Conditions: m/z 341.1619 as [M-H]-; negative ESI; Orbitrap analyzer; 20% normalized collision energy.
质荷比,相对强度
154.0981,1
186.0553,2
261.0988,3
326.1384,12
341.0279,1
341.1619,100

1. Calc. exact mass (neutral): 342.1692
2. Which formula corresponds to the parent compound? C18H22N4O3
3. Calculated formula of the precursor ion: C18H21N4O3-
4. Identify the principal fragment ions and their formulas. 326.1384 C17H18N4O3-
5. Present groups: amide; methoxy; urea; benzene ring; indole; piperidine
6. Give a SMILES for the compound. COc1ccc2[nH]cc(CC(=O)N3CCC4C(C3)NC(=O)N4C)c2c1
